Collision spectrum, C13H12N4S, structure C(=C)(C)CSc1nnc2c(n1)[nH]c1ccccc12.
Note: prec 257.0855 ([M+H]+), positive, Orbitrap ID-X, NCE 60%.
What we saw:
high:
55.0541 142.0526 145.0634 174.0248
mid:
53.0385 116.0494 118.0525 120.0027 129.0447 144.0556 146.0059 147.0138 173.0171 202.0312 203.0390
low:
184.0873
